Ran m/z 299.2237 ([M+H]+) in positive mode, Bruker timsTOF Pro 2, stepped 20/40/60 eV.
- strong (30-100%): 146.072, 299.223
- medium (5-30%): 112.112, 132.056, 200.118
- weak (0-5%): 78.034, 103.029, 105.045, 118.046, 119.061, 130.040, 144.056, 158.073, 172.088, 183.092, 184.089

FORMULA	C18H26N4
SMILES	CC1CCCCN1CC1CCCN(c2cnccc2C#N)C1
